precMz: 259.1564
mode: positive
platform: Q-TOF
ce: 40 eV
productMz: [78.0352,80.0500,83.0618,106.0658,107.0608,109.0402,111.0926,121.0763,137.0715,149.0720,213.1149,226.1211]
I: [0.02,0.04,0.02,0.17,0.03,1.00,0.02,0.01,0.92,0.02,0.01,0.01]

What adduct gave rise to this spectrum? [M+H]+. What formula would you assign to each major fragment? 137.0715 C7H9N2O+; 109.0402 C5H5N2O+; 106.0658 C7H8N+; 80.0500 C5H6N+. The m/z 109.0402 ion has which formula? C5H5N2O+. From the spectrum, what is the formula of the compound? C14H18N4O. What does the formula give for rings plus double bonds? 8. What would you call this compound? 1-ethyl-5-methyl-N-[(1R)-1-(pyridin-3-yl)ethyl]-1H-pyrazole-4-carboxamide. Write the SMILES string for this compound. CCn1ncc(C(=O)NC(C)c2cccnc2)c1C.
